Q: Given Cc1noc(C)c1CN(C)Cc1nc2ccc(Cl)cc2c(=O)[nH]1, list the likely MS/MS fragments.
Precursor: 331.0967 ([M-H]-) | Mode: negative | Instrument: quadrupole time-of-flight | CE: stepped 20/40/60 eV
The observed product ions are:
149.9987, 34 C7H3ClN2- | 179.0025, 107 C8H4ClN2O- | 192.0096, 213 | 193.0170, 105 C9H6ClN2O- | 220.0286, 45 C10H7ClN3O- | 222.0441, 977 C10H9ClN3O- | 331.0972, 1000 C16H16ClN4O2-
